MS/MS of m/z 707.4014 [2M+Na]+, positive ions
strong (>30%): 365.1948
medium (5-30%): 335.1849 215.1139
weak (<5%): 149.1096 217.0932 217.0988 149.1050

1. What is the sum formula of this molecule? C19H26N4O2
2. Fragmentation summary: 365.1948 C19H26N4NaO2+; 335.1849 C18H24N4NaO+
3. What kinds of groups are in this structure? amide
4. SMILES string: CCN(C(=O)c1c(C)ccn1C)C1CN(C(=O)c2c(C)ccn2C)C1
5. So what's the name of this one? N-[1-(1,3-dimethyl-1H-pyrrole-2-carbonyl)azetidin-3-yl]-N-ethyl-1,3-dimethyl-1H-pyrrole-2-carboxamide
6. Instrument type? Bruker timsTOF Pro 2
7. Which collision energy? 60 eV
8. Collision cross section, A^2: 259.3
